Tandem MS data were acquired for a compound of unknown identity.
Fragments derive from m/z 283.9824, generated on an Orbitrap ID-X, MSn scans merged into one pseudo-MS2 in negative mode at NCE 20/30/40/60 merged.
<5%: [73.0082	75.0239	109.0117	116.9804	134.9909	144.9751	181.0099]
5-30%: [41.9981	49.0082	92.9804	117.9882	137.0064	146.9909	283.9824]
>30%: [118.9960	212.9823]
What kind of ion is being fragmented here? [M-H]-. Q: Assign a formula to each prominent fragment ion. 212.9823 C9H3F2O2S-, 146.9909 C8H3OS-, 118.9960 C7H3S-, 117.9882 C7H2S-, 41.9981 CNO-. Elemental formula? C11H5F2NO4S. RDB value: 9. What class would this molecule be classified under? Organoheterocyclic compounds > Benzodioxoles. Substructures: imide, thioether, benzene ring. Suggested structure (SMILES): O=C1NC(=O)C(=Cc2ccc3c(c2)OC(F)(F)O3)S1.
